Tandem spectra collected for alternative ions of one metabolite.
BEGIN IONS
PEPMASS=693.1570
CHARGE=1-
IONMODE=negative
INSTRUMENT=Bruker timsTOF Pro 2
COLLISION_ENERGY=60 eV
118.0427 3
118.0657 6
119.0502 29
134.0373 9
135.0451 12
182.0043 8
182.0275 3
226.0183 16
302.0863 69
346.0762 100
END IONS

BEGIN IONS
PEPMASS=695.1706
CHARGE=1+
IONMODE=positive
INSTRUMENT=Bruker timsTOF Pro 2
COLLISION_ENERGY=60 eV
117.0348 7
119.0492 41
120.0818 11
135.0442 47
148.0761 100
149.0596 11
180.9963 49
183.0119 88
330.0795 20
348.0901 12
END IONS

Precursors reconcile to 347.0821 from 693.1570 as [2M-H]-, 347.0817 from 695.1706 as [2M+H]+.
1. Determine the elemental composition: C17H17NO5S
2. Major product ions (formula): from the [2M-H]- precursor, 346.0762 C17H16NO5S-; 302.0863 C16H16NO3S-; 226.0183 C9H8NO4S-; 135.0451 C8H7O2-; 119.0502 C8H7O-
3. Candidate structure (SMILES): O=C(O)c1cccc(CCNS(=O)(=O)c2ccc3c(c2)CCO3)c1
